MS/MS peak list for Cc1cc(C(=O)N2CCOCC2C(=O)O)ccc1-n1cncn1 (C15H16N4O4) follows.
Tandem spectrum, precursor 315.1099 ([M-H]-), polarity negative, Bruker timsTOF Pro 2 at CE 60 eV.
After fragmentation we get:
>30% at m/z 158.0726 [C9H8N3-] 157.0649 68.0255 [C2H2N3-].
5-30% at m/z 131.0618.
